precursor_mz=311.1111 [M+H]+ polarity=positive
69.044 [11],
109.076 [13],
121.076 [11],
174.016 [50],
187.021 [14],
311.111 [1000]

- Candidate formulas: C12H10N10O (-0.3 ppm), C14H13F3N4O (-1.0 ppm), C11H19F5O2S (+4.0 ppm); 25 CHNOPSFCl formulas within 5 ppm
- Neutral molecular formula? C14H13F3N4O
- Which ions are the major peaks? 174.016 C7H3F3NO+
- Predicted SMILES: O=C(c1ccc(C(F)(F)F)nc1)N1CC(Cn2ccnc2)C1
- Best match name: 5-{3-[(1H-imidazol-1-yl)methyl]azetidine-1-carbonyl}-2-(trifluoromethyl)pyridine
- Which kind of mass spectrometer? Orbitrap ID-X
- Collision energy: 20% (normalized)
